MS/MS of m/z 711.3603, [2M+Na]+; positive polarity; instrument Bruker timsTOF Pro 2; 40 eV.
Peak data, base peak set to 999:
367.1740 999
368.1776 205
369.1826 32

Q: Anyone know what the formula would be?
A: C18H24N4O3
